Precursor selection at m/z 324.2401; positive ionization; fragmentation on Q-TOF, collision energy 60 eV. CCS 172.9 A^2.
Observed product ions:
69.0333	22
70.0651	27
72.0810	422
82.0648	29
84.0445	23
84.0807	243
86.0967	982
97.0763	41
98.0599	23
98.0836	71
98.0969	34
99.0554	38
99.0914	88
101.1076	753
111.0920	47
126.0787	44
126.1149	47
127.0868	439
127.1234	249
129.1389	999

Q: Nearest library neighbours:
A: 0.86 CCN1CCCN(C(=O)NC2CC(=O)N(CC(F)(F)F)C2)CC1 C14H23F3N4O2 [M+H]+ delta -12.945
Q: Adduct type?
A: [M+H]+
Q: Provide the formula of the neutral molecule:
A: C16H29N5O2
Q: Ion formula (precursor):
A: C16H30N5O2+
Q: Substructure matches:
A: tertiary amine, urea
Q: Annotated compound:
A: 4-ethyl-N-{3-[3-(propan-2-yl)-1,2,4-oxadiazol-5-yl]propyl}-1,4-diazepane-1-carboxamide
Q: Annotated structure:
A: CCN1CCCN(C(=O)NCCCc2nc(C(C)C)no2)CC1
